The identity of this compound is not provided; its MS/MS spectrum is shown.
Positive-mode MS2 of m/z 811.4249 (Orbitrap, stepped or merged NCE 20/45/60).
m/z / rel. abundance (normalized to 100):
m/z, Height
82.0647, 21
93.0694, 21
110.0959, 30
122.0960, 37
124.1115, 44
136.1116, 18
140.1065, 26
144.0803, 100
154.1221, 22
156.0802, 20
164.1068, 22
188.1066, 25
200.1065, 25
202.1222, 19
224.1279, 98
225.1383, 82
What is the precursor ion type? [M+H]+
So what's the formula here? C46H58N4O9
Resolved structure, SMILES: CCC1(O)CC2CN(CCc3c([nH]c4ccccc34)C(C(=O)OC)(c3cc4c(cc3OC)N(C)C3C(O)(C(=O)OC)C(OC(C)=O)C5(CC)C=CCN6CCC43C65)C2)C1
Structure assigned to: vinblastine
Usual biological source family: Apocynaceae
